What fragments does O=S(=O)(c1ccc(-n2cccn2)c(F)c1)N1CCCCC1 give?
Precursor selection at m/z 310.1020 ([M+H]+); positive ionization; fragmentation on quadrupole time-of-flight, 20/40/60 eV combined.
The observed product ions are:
S (above 30% of base peak) | 162.060 310.103
M (5-30%) | 84.081 108.038 115.042 134.042 135.049 142.053 161.052
W (below 5%) | 94.022 114.035 225.016
Ion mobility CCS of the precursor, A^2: 174.0
